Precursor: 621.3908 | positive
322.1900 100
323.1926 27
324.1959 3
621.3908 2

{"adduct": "[2M+Na]+", "neutral_mass": "299.1998", "formula": "C18H25N3O", "instrument": "Bruker timsTOF Pro 2", "collision_energy": "20 eV", "ccs": "251.0"}
